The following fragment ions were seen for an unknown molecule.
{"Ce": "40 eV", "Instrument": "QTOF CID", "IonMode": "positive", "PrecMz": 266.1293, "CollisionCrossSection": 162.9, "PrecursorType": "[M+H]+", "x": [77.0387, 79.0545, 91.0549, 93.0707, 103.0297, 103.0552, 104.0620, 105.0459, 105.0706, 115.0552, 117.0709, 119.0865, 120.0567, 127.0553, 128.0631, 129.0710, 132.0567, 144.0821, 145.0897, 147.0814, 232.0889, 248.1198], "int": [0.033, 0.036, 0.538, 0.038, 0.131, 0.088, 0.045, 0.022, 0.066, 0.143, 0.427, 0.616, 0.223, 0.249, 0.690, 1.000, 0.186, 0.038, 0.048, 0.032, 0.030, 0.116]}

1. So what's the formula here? C16H15N3O
2. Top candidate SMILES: N#Cc1ccc(N2CCc3ccccc3C2CO)nc1
